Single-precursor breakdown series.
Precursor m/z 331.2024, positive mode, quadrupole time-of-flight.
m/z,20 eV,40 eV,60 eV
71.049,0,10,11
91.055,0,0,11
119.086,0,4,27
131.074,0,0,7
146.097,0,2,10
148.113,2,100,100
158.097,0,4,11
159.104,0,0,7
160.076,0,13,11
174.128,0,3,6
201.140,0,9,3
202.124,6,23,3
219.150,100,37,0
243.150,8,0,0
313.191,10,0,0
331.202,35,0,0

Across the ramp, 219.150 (C13H19N2O+) is the base peak at the low end and 148.113 (C10H14N+) at the high end.
{"adduct": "[M+H]+", "fragments": "313.191 C19H25N2O2+; 219.150 C13H19N2O+; 202.124 C13H16NO+; 160.076 C10H10NO+; 158.097 C11H12N+; 148.113 C10H14N+; 146.097 C10H12N+; 119.086 C9H11+", "formula": "C19H26N2O3", "smiles": "Cc1cc(C)c(N2CCC(NC(=O)CC3CCCO3)C2=O)c(C)c1"}
